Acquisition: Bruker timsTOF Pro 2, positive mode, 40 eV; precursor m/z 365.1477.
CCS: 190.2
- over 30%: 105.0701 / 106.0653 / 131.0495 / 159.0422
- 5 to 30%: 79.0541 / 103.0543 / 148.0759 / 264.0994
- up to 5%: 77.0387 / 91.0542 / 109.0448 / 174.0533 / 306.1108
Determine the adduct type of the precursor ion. [M+H]+. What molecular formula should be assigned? C19H19F3N2O2. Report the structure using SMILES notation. CC(=O)NC(CC(=O)NCc1ccc(C(F)(F)F)cc1)c1ccccc1. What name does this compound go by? 3-acetamido-3-phenyl-N-{[4-(trifluoromethyl)phenyl]methyl}propanamide.
